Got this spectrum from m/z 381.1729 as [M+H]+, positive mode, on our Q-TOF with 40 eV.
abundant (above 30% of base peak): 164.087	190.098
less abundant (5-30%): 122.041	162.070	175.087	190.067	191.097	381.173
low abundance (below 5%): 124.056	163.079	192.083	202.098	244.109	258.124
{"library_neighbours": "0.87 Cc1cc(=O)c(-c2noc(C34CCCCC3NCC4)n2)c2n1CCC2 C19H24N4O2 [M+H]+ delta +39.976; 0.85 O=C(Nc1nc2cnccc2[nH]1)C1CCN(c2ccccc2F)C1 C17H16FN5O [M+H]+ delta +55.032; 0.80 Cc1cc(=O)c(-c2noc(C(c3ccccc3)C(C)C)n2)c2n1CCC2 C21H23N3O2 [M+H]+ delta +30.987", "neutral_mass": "380.1649", "formula": "C21H21FN4O2", "groups": "aniline nitrogen, benzene ring, pyridine, pyrrolidine, aryl fluoride", "smiles": "Cc1cc(=O)c(-c2noc(C3CCN(c4ccccc4F)C3)n2)c2n1CCC2"}
